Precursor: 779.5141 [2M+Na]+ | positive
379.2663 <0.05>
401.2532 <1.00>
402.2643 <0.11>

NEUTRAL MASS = 378.2631
FORMULA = C20H34N4O3
FRAGMENTS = 401.2532 C20H34N4NaO3+
INSTRUMENT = Bruker timsTOF Pro 2
COLLISION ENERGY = 40 eV
CCS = 280.6
